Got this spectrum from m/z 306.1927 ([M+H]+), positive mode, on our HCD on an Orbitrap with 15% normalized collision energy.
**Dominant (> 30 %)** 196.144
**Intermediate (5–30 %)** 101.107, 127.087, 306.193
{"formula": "C15H23N5O2", "smiles": "C(=O)(N1CCN(C)CC1)N1CCC(Oc2ccc(C)nn2)C1"}
